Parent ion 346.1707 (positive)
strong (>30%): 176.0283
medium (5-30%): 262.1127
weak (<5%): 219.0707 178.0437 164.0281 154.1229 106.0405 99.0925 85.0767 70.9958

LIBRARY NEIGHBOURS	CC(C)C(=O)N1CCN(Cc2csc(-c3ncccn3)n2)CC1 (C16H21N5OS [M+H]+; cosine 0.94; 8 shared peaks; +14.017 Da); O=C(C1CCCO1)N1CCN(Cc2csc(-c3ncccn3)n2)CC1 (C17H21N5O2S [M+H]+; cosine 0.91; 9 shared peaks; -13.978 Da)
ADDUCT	[M+H]+
NEUTRAL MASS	345.1623
FORMULA	C17H23N5OS
PRECURSOR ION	C17H24N5OS+
FRAGMENTS	262.1127 C12H16N5S+, 178.0437 C8H8N3S+, 176.0283 C8H6N3S+
SMILES	CC(C)CC(=O)N1CCN(Cc2csc(-c3ncccn3)n2)CC1
NAME	3-methyl-1-(4-{[2-(pyrimidin-2-yl)-1,3-thiazol-4-yl]methyl}piperazin-1-yl)butan-1-one
INSTRUMENT	Bruker timsTOF Pro 2
COLLISION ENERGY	40 eV
CCS	189.7
